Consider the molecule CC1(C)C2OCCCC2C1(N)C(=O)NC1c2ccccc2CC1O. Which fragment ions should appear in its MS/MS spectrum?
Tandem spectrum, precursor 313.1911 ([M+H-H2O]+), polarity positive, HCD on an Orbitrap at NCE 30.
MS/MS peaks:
- over 30%: 181.1336 [C10H17N2O+], 182.1415 [C10H18N2O+]
- 5 to 30%: 133.0645 [C9H9O+], 167.1180 [C9H15N2O+], 295.1820 [C19H23N2O+], 296.1662 [C19H22NO2+], 313.1931
